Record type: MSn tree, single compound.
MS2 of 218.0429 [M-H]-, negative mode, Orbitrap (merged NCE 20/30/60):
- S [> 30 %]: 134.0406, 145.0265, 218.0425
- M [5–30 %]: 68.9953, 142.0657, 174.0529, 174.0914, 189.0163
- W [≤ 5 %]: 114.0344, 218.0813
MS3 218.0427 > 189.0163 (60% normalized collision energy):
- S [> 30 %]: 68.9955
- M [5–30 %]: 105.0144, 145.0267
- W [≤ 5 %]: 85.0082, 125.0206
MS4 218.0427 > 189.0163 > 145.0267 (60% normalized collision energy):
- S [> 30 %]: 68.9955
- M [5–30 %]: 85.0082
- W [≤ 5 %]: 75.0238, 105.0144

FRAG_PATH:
C9H7F3NO2- -(CH3N)-> C8H4F3O2- -(CO2)-> C7H4F3-
Question: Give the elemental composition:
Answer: C9H8F3NO2
Question: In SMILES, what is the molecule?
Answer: O=C(O)CNc1ccccc1C(F)(F)F
